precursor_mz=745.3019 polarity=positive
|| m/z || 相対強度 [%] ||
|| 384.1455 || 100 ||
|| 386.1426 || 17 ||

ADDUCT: [2M+Na]+
NEUTRAL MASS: 361.1557
FORMULA: C19H24ClN3O2
RDBE: 9
INSTRUMENT: Bruker timsTOF Pro 2
COLLISION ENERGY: stepped 20/40/60 eV
CCS: 266.3
